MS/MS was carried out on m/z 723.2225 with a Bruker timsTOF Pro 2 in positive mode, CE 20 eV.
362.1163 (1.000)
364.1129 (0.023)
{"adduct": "[2M+H]+", "formula": "C19H20ClNO4", "precursor_ion": "C38H41Cl2N2O8+", "fragments": "362.1163 C19H21ClNO4+"}
